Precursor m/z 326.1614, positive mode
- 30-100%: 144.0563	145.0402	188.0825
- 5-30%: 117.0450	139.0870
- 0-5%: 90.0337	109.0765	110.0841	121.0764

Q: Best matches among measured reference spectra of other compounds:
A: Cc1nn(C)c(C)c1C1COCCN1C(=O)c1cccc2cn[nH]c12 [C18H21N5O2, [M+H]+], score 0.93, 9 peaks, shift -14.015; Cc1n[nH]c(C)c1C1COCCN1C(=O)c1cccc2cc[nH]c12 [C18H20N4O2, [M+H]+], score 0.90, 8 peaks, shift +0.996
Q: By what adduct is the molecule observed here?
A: [M+H]+
Q: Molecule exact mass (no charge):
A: 325.1539
Q: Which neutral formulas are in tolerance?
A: C17H19N5O2 (+0.8 ppm), C12H25FN3O4P (-7.8 ppm), C15H18F3N5 (+8.3 ppm); 30 CHNOPSFCl formulas within 10 ppm
Q: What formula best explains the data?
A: C17H19N5O2
Q: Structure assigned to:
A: 7-[3-(3,5-dimethyl-1H-pyrazol-4-yl)morpholine-4-carbonyl]-1H-indazole
Q: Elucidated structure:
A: Cc1n[nH]c(C)c1C1COCCN1C(=O)c1cccc2cn[nH]c12
Q: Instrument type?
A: Bruker timsTOF Pro 2
Q: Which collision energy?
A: 40 eV
Q: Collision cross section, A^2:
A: 166.2
